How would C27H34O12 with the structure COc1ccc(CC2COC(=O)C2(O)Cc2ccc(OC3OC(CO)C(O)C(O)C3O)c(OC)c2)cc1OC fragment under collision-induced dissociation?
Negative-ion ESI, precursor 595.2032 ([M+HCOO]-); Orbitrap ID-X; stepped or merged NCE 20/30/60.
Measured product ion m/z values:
44.9976 / 31, 99.0080 / 50, 122.0365 / 7, 136.0520 / 9, 193.0856 / 14, 207.0500 / 4, 387.1446 / 100
